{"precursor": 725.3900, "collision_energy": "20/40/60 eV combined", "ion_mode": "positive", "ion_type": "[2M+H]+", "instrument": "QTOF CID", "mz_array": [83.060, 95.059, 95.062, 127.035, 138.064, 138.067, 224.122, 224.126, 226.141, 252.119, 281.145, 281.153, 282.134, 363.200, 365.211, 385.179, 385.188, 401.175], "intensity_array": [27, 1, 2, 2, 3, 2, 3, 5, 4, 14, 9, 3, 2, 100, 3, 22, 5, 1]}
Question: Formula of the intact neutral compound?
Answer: C19H24F2N4O
Question: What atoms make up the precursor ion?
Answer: C38H49F4N8O2+
Question: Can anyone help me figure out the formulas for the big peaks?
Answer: 363.200 C19H25F2N4O+, 226.141 C13H18F2N+, 83.060 C4H7N2+
Question: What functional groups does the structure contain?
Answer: urea, benzene ring, piperidine, pyrazole, aryl fluoride
Question: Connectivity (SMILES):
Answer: Cn1cc(CNC(=O)N2CCC(CCc3ccc(F)cc3F)CC2)cn1
